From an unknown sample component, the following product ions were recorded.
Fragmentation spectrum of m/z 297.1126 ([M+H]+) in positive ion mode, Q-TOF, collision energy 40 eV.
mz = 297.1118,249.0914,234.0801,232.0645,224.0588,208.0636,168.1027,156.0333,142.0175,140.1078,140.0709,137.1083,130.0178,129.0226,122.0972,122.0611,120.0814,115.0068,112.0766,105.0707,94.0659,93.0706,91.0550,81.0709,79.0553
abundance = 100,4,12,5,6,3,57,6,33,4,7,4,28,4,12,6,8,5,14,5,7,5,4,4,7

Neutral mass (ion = [M+H]+): 297.1126 - 1.0073 = 296.1053 Da.
Candidate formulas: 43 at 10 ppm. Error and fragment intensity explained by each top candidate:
C11H16N6O2S -0.7 ppm, 96%
C13H17ClN4O2 +4.5 ppm, 98%
C12H17N4O3P +5.1 ppm, 100%
C11H13FN6O3 +6.8 ppm, 98%
C16H13FN4O -6.8 ppm, 98%
The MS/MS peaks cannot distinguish C13H17ClN4O2 from C12H17N4O3P. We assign C13H17ClN4O2 (+4.5 ppm error, RDBE 7).
Consistent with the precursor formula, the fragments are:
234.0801 C12H13ClN3+, loss of CH5NO2
168.1027 C9H14NO2+, loss of C4H4ClN3
142.0175 C5H5ClN3+, loss of C8H13NO2
130.0178 C4H5ClN3+, loss of C9H13NO2
122.0972 C8H12N+, loss of C5H6ClN3O2
120.0814 C8H10N+, loss of C5H8ClN3O2
112.0766 C6H10NO+, loss of C7H8ClN3O
94.0659 C6H8N+, loss of C7H10ClN3O2
79.0553 C6H7+, loss of C7H11ClN4O2
Structural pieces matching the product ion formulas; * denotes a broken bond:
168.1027 *CCC1(CC*)CC(O)CNC1=O
130.0178 *N(*)c1ncncc1Cl
The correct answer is 9-(5-chloropyrimidin-4-yl)-4-hydroxy-2,9-diazaspiro[5.5]undecan-1-one, C13H17ClN4O2, SMILES O=C1NCC(O)CC12CCN(c1ncncc1Cl)CC2.
